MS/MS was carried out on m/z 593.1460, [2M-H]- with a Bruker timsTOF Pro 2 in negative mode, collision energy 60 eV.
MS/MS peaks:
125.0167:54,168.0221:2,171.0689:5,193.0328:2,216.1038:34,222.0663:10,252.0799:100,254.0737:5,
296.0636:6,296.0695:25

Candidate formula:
C14H16ClNO4
Write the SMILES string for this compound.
Cc1cc(C(=O)NC2(C(=O)O)CCOCC2)ccc1Cl
